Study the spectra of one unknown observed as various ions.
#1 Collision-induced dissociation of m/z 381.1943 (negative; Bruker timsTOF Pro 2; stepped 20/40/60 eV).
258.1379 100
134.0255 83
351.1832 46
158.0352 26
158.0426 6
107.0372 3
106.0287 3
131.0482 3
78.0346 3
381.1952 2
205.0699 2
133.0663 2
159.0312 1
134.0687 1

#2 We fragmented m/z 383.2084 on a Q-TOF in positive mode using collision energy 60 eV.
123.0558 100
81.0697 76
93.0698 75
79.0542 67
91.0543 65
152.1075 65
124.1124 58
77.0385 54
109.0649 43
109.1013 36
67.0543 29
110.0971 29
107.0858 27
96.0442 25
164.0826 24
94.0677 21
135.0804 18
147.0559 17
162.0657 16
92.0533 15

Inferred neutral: 382.2016 from 381.1943 as [M-H]-, 382.2011 from 383.2084 as [M+H]+
1. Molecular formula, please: C21H26N4O3
2. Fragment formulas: from the [M-H]- precursor, 351.1832 C20H23N4O2-, 258.1379 C15H18N2O2-, 158.0352 C8H4N3O-, 134.0255 C7H4NO2-, 106.0287 C6H4NO-
3. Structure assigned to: 2-{8-azabicyclo[3.2.1]octan-3-yl}-N-{4-[(5-cyclopropyl-1,2,4-oxadiazol-3-yl)methoxy]phenyl}acetamide
4. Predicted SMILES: O=C(CC1CC2CCC(C1)N2)Nc1ccc(OCc2noc(C3CC3)n2)cc1
